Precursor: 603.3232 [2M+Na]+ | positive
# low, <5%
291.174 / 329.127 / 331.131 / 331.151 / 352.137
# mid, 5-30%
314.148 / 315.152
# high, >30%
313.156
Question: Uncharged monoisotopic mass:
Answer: 290.1664
Question: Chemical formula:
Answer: C13H26N2O3S
Question: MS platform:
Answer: Bruker timsTOF Pro 2
Question: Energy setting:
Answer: 20 eV
Question: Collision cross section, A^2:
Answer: 239.2
